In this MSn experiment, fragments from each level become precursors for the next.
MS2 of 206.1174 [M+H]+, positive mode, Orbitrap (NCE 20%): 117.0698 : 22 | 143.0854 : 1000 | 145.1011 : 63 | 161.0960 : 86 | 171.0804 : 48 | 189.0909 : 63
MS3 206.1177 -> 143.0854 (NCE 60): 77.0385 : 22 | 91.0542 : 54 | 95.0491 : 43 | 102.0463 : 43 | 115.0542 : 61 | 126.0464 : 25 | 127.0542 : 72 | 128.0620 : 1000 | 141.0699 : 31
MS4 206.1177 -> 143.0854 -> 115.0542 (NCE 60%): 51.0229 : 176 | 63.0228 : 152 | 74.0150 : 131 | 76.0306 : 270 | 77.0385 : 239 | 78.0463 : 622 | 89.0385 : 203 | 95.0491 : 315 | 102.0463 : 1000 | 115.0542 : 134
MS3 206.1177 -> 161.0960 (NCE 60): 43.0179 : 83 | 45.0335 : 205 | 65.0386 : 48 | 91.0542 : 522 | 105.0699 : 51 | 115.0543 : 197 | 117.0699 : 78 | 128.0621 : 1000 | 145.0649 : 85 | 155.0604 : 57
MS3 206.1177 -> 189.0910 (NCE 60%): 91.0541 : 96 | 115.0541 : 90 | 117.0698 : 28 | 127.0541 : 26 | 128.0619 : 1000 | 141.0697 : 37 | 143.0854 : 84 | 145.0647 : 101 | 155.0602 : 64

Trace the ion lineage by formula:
C12H16NO2+ -(CH5NO2)-> C11H11+ -(C2H4)-> C9H7+
C12H16NO2+ -(CH3NO)-> C11H13O+
C12H16NO2+ -(H3N)-> C12H13O2+
1. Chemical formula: C12H15NO2
2. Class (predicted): Carboxylic acids and derivatives
3. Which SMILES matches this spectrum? O=C(O)C1(N)CCCCc2ccccc21
4. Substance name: 5-Amino-6,7,8,9-tetrahydro-5H-benzocycloheptene-5-carboxylic acid
